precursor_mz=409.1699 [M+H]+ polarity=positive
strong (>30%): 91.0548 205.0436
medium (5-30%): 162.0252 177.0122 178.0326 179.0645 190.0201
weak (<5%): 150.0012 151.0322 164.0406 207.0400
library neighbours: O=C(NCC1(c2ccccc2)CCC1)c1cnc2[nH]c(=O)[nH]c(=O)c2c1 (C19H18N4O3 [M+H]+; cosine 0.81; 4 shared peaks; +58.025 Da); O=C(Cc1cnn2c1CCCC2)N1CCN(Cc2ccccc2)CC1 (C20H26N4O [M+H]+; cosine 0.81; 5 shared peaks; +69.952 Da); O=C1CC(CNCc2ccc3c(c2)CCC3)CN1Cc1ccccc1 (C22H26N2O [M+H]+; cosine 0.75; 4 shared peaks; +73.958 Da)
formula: C22H24N4O2S
precursor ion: C22H25N4O2S+
fragments: 205.0436 C10H9N2OS+, 190.0201 C9H6N2OS+, 179.0645 C9H11N2S+, 177.0122 C8H5N2OS+, 91.0548 C7H7+
smiles: CCc1ccc2nc(NC(=O)NCC3CC(=O)N(Cc4ccccc4)C3)sc2c1
instrument: Bruker timsTOF Pro 2
collision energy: 60 eV
ccs: 194.9
